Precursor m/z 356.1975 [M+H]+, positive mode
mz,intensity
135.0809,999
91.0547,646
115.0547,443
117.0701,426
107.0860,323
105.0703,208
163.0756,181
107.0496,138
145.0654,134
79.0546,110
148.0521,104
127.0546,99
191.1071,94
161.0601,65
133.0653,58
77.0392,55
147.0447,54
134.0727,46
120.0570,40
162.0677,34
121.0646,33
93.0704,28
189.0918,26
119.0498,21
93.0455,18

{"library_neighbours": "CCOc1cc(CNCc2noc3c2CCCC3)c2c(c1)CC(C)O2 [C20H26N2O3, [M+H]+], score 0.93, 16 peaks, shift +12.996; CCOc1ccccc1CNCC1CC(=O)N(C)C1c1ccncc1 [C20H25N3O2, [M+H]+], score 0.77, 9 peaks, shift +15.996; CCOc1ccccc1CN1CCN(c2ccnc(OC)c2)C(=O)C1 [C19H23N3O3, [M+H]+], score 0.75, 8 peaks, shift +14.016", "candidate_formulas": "C12H27ClFN7O2 (+1.0 ppm), C20H25N3O3 (+1.8 ppm), C20H25F4N (-5.9 ppm), C13H22FN9O2 (+6.1 ppm), C25H25NO (-9.5 ppm); 45 CHNOPSFCl formulas within 10 ppm", "formula": "C20H25N3O3", "fragments": "135.0809 C9H11O+, 115.0547 C9H7+, 91.0547 C7H7+", "diagnostic_ions": "91.0547 = benzyl/tropylium", "smiles": "CCOc1cc(CNc2ccnc(C(=O)N(C)C)c2)c2c(c1)CC(C)O2", "instrument": "Bruker timsTOF Pro 2", "collision_energy": "60 eV", "ccs": "189.6"}
